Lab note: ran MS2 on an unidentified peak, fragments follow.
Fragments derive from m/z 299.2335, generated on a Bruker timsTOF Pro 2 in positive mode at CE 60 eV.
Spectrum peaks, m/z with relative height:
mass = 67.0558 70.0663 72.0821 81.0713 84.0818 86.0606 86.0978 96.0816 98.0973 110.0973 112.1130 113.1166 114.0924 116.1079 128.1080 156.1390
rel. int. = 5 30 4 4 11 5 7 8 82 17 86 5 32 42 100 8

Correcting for [M+H]+, the parent compound comes out at 299.2335 - 1.0073 = 298.2262 Da.
Entry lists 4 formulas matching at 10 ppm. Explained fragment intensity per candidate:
C16H30N2O3 +1.9 ppm, 86%
C14H27FN6 -6.4 ppm, 46%
C9H27FN8O2 +7.1 ppm, 9%
C16H30F4 -7.2 ppm, 0%
Fragment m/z 128.1080 (C7H14NO+) is derivable from C16H30N2O3 only; C14H27FN6 lacks the atoms for it.
The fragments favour C16H30N2O3 (+1.9 ppm; RDBE 3).
What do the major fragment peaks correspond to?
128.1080 C7H14NO+, loss of C9H17NO2
116.1079 C6H14NO+, loss of C10H17NO2
114.0924 C6H12NO+, loss of C10H19NO2
112.1130 C7H14N+, loss of C9H17NO3
110.0973 C7H12N+, loss of C9H19NO3
98.0973 C6H12N+, loss of C10H19NO3
70.0663 C4H8N+, loss of C12H23NO3
Fragment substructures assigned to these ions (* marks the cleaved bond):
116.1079 *N1CC(C)OC(C)C1
114.0924 *N1CC(C)OC(C)C1
70.0663 *CN(*)C(C)C
The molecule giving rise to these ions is CC1CN(C(=O)CN(C(C)C)C2CCOCC2)CC(C)O1 (C16H30N2O3).
